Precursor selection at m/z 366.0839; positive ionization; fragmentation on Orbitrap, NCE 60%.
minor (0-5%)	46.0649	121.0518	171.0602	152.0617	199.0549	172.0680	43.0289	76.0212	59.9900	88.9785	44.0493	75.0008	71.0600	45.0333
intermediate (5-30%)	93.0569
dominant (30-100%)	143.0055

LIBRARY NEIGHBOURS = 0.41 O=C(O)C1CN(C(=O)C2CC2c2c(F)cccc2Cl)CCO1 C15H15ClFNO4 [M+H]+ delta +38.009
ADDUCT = [M+H]+
FORMULA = C17H17ClFN3OS
PRECURSOR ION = C17H18ClFN3OS+
FRAGMENTS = 143.0055 C7H5ClF+; 93.0569 C6H7N+; 46.0649 C2H8N+
SMILES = c1c(C=NNC(=S)NCC)cccc1OCc1c(F)cccc1Cl
